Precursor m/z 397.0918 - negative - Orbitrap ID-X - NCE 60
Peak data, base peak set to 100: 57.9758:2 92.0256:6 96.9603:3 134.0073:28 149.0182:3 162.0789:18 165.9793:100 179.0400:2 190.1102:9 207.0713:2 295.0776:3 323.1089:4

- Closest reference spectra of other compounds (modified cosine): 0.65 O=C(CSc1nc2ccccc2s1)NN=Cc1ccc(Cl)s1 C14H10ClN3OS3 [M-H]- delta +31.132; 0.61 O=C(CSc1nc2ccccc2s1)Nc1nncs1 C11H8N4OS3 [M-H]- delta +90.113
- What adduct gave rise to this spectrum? [M-H]-
- Possible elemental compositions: C18H18N6OS2 (+1.8 ppm), C10H20ClN8O5P (+2.0 ppm), C16H22Cl2F2N2O3 (+3.8 ppm), C13H19FN2O11 (+4.5 ppm); 106 CHNOPSFCl formulas within 5 ppm
- Chemical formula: C18H18N6OS2
- Elucidated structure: CCN(CC)c1ncc(C#N)c(NC(=O)CSc2nc3ccccc3s2)n1
